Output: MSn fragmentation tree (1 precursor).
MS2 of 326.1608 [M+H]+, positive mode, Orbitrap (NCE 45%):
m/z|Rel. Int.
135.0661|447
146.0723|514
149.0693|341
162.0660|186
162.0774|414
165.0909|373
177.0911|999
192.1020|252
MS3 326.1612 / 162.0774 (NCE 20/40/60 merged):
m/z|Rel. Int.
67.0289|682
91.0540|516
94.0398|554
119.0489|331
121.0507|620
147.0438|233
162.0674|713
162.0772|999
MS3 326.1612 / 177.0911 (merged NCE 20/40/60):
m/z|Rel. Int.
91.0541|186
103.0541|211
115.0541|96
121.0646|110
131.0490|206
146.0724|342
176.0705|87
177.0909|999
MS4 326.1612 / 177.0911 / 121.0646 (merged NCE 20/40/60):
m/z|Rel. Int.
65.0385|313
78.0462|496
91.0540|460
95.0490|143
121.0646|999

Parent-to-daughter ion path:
C17H20N5O2+, minus C10H12O2 gives C7H8N5+
C17H20N5O2+, minus C6H7N5 gives C11H13O2+, minus C3H4O gives C8H9O+
{"formula": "C17H19N5O2", "smiles": "COc1cc2c(cc1OC)CN(c1nccn3c(C)nnc13)CC2"}
